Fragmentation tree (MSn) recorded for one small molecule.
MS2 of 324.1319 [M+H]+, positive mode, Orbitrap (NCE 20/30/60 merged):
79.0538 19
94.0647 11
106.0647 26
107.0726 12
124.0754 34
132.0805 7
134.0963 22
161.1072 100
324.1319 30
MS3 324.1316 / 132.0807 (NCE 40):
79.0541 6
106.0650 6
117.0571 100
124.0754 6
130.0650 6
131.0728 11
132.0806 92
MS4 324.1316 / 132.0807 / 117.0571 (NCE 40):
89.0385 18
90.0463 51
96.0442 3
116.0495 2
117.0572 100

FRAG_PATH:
C16H17F3N3O+, minus C7H7F3N2O gives C9H10N+, minus CH3 gives C8H7N+
- From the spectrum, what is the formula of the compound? C16H16F3N3O
- Tentative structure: Cc1cccc(CN2CC(Oc3ccnc(C(F)(F)F)c3)C2)n1
